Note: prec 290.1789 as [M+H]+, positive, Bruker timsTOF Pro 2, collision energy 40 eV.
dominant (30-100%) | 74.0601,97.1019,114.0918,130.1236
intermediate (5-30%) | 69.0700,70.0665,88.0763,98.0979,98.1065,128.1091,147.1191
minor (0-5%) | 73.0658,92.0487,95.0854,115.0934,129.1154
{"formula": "C14H27NO3S", "smiles": "CC(C)C1CN(S(=O)(=O)CC2CCCCC2)CCO1"}
